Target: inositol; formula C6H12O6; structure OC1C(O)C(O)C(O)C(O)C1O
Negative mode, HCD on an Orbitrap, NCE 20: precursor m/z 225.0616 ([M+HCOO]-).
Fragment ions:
44.998:999 161.045:23 179.056:311
